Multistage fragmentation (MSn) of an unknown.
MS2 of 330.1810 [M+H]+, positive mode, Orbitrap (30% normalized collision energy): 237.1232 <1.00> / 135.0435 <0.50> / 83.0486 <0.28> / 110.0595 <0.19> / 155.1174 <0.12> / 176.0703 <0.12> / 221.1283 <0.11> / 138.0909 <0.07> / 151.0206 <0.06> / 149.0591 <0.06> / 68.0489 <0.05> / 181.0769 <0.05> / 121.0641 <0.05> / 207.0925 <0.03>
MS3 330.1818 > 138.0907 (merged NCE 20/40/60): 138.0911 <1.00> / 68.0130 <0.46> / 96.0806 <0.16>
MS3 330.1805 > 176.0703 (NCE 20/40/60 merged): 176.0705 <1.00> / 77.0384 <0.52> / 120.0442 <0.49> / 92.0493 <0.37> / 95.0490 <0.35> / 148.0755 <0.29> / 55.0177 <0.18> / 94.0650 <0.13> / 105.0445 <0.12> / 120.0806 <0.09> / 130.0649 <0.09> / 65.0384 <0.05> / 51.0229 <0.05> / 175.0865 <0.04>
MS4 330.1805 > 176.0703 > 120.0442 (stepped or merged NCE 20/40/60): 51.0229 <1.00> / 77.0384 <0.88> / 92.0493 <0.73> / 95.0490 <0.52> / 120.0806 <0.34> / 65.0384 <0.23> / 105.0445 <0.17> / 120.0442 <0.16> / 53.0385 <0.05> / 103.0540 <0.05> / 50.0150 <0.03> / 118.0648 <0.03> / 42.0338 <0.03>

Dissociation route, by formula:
C18H24N3O3+ -(C10H12N2O2)-> C8H12NO+
C18H24N3O3+ -(C8H14N2O)-> C10H10NO2+ -(C3H4O)-> C7H6NO+
Formula: C18H23N3O3
Smiles: CC1(C)CC(=O)CC(=NNC(=O)CCC(=O)Nc2ccccc2)C1
